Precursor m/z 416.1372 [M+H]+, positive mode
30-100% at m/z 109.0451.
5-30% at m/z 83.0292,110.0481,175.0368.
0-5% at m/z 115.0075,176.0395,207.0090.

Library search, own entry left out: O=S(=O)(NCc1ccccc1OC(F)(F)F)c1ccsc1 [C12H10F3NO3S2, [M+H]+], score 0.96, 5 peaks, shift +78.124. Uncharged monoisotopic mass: 415.1290. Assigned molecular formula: C17H20F3N5O2S. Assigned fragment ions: 175.0368 C8H6F3O+. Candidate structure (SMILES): O=C(CSc1nnnn1C1CCCCC1)NCc1ccccc1OC(F)(F)F. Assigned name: 2-[(1-cyclohexyl-1H-1,2,3,4-tetrazol-5-yl)sulfanyl]-N-{[2-(trifluoromethoxy)phenyl]methyl}acetamide. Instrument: Bruker timsTOF Pro 2. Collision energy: 60 eV. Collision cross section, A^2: 194.7.
